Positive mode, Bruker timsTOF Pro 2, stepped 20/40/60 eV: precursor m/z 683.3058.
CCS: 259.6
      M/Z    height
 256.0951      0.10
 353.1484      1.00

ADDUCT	[2M+Na]+
FORMULA	C18H22N2O4
SMILES	O=C(O)C1CCCN1C(=O)CCCN1C(=O)CCc2ccccc21
